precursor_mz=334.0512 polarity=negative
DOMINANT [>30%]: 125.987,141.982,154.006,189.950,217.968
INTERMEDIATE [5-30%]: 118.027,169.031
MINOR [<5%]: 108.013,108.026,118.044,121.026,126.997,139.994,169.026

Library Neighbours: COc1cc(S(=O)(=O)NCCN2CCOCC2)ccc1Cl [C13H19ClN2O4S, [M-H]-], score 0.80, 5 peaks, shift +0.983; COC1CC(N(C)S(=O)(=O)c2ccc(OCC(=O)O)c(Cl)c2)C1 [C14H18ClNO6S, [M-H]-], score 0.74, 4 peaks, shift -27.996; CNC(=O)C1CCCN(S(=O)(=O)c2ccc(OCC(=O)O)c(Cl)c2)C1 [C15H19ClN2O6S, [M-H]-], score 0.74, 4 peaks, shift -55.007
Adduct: [M-H]-
Neutral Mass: 335.0594
Formula: C13H18ClNO5S
Fragments: 217.968 C7H5ClNO3S-, 189.950 C6H3ClO3S-
Rdbe: 5
Smiles: OC(=O)CC(C)N(CC)S(=O)(=O)c1ccc(OC)c(Cl)c1
Instrument: Bruker timsTOF Pro 2
Collision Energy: 60 eV
Ccs: 172.0
